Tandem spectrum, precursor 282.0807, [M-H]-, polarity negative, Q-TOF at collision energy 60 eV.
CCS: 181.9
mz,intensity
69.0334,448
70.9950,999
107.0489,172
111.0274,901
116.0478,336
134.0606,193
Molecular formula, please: C13H17NO4S. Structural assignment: Cc1scc(C(=O)N2CCC(O)(C(=O)O)CC2)c1C.
